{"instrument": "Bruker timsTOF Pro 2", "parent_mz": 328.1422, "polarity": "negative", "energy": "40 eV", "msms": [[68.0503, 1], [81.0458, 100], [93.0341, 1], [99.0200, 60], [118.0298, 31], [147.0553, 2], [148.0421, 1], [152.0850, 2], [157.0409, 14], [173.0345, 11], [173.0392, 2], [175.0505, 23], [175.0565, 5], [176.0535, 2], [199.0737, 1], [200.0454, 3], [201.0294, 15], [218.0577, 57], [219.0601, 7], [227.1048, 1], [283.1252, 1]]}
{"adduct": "[M-H]-", "formula": "C16H19N5O3", "smiles": "CCn1nc(C)cc1C(=O)Nc1cccc(C(=O)NCC(N)=O)c1"}
